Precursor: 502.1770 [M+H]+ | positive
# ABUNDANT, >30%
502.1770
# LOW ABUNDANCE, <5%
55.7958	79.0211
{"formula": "C28H24FN3O5", "instrument": "Orbitrap ID-X", "collision_energy": "20% (normalized)"}
